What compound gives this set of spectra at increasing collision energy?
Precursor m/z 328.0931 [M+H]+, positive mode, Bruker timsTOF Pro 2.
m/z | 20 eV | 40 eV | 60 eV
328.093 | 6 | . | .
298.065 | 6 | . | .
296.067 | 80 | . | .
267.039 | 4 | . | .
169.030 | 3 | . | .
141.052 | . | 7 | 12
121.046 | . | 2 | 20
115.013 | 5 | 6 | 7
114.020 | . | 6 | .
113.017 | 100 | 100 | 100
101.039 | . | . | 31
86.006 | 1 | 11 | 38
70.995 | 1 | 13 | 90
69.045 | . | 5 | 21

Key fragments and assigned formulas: 296.067 C13H12F2N3OS+, 141.052 C8H7F2+, 113.017 C4H5N2S+, 101.039 C8H5+, 86.006 C3H4NS+, 69.045 C3H5N2+. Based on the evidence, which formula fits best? C14H15F2N3O2S. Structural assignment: COCc1csc(NC(=O)NCCc2cc(F)ccc2F)n1.
